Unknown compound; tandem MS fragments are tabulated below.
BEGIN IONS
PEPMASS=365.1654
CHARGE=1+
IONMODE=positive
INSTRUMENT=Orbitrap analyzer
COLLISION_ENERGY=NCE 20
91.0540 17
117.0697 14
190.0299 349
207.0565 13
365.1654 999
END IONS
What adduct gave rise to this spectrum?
[M+H]+
Write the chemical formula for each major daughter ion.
190.0299 C10H5FNO2+
Can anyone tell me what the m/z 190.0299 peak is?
C10H5FNO2+
Composition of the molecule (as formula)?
C22H21FN2O2
Rings/DBs:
13
Annotation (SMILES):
CC1C(Cc2ccccc2)CCN1C(=O)c1cc(F)c2[nH]c(=O)ccc2c1
